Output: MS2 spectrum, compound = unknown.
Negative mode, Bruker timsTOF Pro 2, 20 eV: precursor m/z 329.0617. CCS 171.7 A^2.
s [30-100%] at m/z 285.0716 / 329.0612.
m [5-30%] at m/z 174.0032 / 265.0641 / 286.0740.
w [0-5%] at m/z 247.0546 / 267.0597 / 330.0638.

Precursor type [M-H]-; M(neutral) = 329.0617 + 1.0073 = 330.0690 Da.
Taking C13H15FN2O5S from the 91 candidates at 10 ppm (+1.2 ppm error, RDBE 7).
Observed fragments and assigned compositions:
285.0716 C12H14FN2O3S-, loss of carbon dioxide (CO2)
265.0641 C12H13N2O3S-, loss of CHFO2
247.0546 C12H11N2O2S-, loss of CH3FO3
174.0032 C6H5FNO2S-, loss of C7H9NO3
Substructures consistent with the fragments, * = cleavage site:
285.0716 *c1ccc(S(=O)(=O)NC2CCC(C(N)=O)C2)c(F)c1
265.0641 *c1ccc(S(=O)(=O)NC2CCC(C(N)=O)C2)c(*)c1
174.0032 *NS(=O)(=O)c1ccc(*)cc1F
Compound: NC(=O)C1CCC(NS(=O)(=O)c2ccc(C(=O)O)cc2F)C1; Formula: C13H15FN2O5S
